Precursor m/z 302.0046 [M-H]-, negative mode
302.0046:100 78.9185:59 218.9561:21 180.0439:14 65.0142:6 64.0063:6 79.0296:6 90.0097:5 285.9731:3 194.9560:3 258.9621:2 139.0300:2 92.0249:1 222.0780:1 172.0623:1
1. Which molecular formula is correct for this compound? C12H10BrN5
2. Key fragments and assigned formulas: 285.9731 C11H5BrN5-; 78.9185 Br-
3. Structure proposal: CNc1ncnc2c1cnn2-c1cccc(Br)c1
4. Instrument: Orbitrap ID-X, MSn scans merged into one pseudo-MS2
5. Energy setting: merged NCE 20/40/45/60
